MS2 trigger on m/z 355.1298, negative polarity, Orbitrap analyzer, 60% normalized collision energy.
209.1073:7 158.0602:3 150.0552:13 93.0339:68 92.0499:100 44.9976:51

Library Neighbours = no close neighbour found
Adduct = [M+HCOO]-
Neutral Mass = 310.1317
Candidate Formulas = C18H18N2O3 (-0.5 ppm), C8H16F2N8O3 (+0.8 ppm), C12H24Cl2N4O (-3.6 ppm), C13H27ClN2S2 (+3.8 ppm); 20 CHNOPSFCl formulas within 5 ppm
Formula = C18H18N2O3
Fragments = 93.0339 C6H5O-, 92.0499 C6H6N-
Groups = amide, lactam, benzene ring
Smiles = O=C(COc1ccccc1)NC1CC(=O)N(c2ccccc2)C1
